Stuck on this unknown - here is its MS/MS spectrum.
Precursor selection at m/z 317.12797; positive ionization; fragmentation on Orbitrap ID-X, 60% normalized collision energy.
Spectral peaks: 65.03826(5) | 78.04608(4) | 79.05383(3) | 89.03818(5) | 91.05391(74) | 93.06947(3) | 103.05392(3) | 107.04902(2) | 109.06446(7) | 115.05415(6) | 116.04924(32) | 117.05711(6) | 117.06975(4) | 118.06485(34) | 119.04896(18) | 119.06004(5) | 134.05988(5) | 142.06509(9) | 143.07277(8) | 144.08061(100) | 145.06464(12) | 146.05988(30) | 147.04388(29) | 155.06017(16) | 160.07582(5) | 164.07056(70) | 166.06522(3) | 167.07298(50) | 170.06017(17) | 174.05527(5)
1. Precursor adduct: [M+H]+
2. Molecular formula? C20H16N2O2
3. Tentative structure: Cc1ccc2onc(CC(=O)Nc3ccc4ccccc4c3)c2c1
